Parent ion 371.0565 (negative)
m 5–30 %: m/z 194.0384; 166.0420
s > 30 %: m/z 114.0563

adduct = [M+Cl]-
neutral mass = 336.0877
formula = C16H17ClN2O4
fragments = 194.0384 C10H9ClNO-, 166.0420 C9H9ClN-, 114.0563 C5H8NO2-
rdbe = 9
groups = carboxylic acid; amide; lactam; benzene ring; pyrrolidine; aryl chloride
smiles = O=C(O)C1CCN(C(=O)C2CCN(c3ccc(Cl)cc3)C2=O)C1
instrument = Bruker timsTOF Pro 2
collision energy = 40 eV
ccs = 182.7
